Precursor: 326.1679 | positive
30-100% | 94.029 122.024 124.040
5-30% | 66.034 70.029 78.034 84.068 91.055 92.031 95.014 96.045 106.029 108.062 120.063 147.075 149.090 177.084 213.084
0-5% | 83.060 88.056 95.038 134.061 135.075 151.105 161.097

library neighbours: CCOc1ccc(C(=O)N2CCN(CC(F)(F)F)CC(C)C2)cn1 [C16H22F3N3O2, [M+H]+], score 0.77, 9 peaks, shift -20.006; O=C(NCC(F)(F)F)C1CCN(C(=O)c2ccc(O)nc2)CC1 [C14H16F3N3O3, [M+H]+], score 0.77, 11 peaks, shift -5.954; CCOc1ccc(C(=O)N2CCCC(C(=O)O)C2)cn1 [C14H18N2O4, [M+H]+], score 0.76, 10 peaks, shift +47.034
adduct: [M+H]+
formula: C16H21F2N3O2
smiles: O(CC1CC1)c1ccc(C(=O)N2CCN(CC(F)F)CC2)cn1
instrument: Bruker timsTOF Pro 2
collision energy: 60 eV
ccs: 184.0
